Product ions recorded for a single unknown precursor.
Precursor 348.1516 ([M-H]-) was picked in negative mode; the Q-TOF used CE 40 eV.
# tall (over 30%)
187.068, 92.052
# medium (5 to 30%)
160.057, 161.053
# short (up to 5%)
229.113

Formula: C21H20FN3O
Name: 1-(7-fluoroquinolin-2-yl)-N-phenylpiperidine-3-carboxamide
Smiles: O=C(Nc1ccccc1)C1CCCN(c2ccc3ccc(F)cc3n2)C1
